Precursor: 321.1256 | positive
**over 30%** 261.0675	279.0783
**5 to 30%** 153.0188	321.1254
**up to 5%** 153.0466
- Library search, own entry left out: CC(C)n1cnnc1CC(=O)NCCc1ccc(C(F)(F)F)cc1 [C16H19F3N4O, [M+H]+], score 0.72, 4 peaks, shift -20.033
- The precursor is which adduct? [M+H]+
- Possible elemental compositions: C9H14F6N6 (-0.3 ppm), C16H17FN2O4 (+3.4 ppm), C16H17F5O (-5.1 ppm); 57 CHNOPSFCl formulas within 10 ppm
- Provide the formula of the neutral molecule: C16H17FN2O4
- Top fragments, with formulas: 279.0783 C13H12FN2O4+, 261.0675 C13H10FN2O3+, 153.0188 C7H5O4+
- Proposed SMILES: COC(=O)c1coc(C(=O)Nc2ccc(F)cc2NC(C)C)c1
- What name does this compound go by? methyl 5-({4-fluoro-2-[(propan-2-yl)amino]phenyl}carbamoyl)furan-3-carboxylate
- Which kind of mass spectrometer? Bruker timsTOF Pro 2
- Collision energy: 20 eV
- Collision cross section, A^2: 176.2
